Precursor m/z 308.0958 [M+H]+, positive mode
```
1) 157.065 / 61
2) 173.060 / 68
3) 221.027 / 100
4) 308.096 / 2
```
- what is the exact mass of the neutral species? 307.0878
- Candidate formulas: C15H17NO4S (+2.3 ppm), C11H16F2N3O3P (-3.9 ppm), C12H21NO4S2 (-8.7 ppm); 47 CHNOPSFCl formulas within 10 ppm
- Molecular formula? C15H17NO4S
- formula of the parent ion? C15H18NO4S+
- Annotated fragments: 221.027 C11H9O3S+, 157.065 C11H9O+
- Mass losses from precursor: C4H9NO (morpholine) to 221.027
- What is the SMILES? COc1ccc(S(=O)(=O)N2CCOCC2)c2ccccc12
- Record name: 4-[(4-methoxynaphthalen-1-yl)sulfonyl]morpholine
- Which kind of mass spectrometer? Bruker timsTOF Pro 2
- CE: 20 eV
- CCS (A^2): 162.5
